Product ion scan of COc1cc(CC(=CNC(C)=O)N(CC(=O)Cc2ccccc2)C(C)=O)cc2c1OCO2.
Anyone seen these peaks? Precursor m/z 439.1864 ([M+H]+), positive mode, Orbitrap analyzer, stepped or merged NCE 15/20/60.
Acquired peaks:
strong (>30%): 380.1500 338.1392 205.0738
medium (5-30%): 218.0818 165.0549 204.0660 190.0502 189.0550 337.1312 133.0650 174.0555
weak (<5%): 175.0633 148.0759 280.1339 91.0543 176.0710 177.0552 397.1765 105.0699 379.1659
